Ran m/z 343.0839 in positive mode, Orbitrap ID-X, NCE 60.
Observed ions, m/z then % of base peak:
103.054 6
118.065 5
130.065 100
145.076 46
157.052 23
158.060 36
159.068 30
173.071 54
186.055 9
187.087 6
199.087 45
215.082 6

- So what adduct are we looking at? [M+H]+
- Formula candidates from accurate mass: C18H15ClN2O3 (-1.5 ppm), C13H24Cl2N2S2 (+2.4 ppm), C19H10N4O3 (+3.9 ppm); 50 CHNOPSFCl formulas within 5 ppm
- What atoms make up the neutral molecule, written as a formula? C18H15ClN2O3
- Main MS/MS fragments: 173.071 C10H9N2O+, 145.076 C9H9N2+, 130.065 C9H8N+
- Total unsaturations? 12
- What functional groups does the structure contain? amide; benzene ring; pyridine; furan; aryl chloride
- SMILES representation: O=C(COc1ccc(Cl)cc1)NCc1cccnc1-c1ccco1
